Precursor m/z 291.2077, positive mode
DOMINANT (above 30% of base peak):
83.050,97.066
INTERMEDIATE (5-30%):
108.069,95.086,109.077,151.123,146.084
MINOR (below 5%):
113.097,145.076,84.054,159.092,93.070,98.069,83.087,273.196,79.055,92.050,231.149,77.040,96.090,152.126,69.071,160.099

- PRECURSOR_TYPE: [M+H]+
- Monoisotopic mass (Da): 290.1994
- Which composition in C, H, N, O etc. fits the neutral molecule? C17H26N2O2
- Precursor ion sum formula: C17H27N2O2+
- Interpreted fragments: 151.123 C9H15N2+, 146.084 C9H10N2+, 113.097 C7H13O+, 109.077 C6H9N2+, 108.069 C6H8N2+, 97.066 C6H9O+, 95.086 C7H11+, 83.050 C5H7O+
- Identify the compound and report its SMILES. C1CC(C(C)C(=O)Nc2ccccc2NCCC)CCO1
- What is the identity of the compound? 2-(oxan-4-yl)-N-[2-(propylamino)phenyl]propanamide
- MS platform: Bruker timsTOF Pro 2
- Collision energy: 40 eV
